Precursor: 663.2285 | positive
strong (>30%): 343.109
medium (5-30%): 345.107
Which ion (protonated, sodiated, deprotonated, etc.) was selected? [2M+Na]+. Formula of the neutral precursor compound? C16H20N2O3S. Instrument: Bruker timsTOF Pro 2. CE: 60 eV. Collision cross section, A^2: 246.3.
